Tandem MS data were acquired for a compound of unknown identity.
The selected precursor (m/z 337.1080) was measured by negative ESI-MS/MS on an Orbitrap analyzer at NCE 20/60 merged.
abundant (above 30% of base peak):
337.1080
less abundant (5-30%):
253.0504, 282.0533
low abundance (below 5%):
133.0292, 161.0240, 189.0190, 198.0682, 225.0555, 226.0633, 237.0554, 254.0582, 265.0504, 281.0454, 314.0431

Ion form [M-H]-; neutral M computed as 337.1080 + 1.0073 = 338.1153.
Candidate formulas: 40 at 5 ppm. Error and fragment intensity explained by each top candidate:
C18H20F2O2S +0.2 ppm, 96%
C20H18O5 -0.4 ppm, 96%
C10H16F2N6O5 +0.7 ppm, 87%
Rather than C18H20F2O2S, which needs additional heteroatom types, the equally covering C20H18O5 is selected (-0.4 ppm, RDBE 12).
Breaking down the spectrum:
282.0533 C16H10O5-, loss of C4H7
281.0454 C16H9O5-, loss of butene (C4H8)
253.0504 C15H9O4-, loss of C5H8O
226.0633 C14H10O3-, loss of C6H7O2
225.0555 C14H9O3-, loss of C6H8O2
Interpreted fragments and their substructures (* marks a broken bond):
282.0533 *Cc1c(O)cc(O)c2c(=O)c(-c3ccc(O)cc3)coc12
281.0454 *Cc1c(O)cc(O)c2c(=O)c(-c3ccc(O)cc3)coc12
To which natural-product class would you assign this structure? Shikimates and Phenylpropanoids; Isoflavonoids
Most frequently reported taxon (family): Fabaceae
The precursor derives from Lupiwighteone (C20H18O5), SMILES Oc1ccc(-c2coc3c(CC=C(C)C)c(O)cc(O)c3c2=O)cc1.
